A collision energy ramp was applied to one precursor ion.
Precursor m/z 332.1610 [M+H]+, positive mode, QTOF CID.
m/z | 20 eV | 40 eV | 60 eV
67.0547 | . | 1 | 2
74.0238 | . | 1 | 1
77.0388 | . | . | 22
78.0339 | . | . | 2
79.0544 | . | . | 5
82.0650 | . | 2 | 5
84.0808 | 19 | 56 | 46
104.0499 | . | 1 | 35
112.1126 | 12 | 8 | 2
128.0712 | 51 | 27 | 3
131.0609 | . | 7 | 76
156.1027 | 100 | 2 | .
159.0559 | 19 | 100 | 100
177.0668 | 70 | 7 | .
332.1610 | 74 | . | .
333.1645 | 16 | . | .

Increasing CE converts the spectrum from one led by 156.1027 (C8H14NO2+) to one led by 159.0559 (C9H7N2O+).
Molecular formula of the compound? C17H21N3O4. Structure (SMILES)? CCOC(=O)N1CCC(OC(=O)c2cn3ccc(C)cc3n2)CC1. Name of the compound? ethyl 4-{7-methylimidazo[1,2-a]pyridine-2-carbonyloxy}piperidine-1-carboxylate.
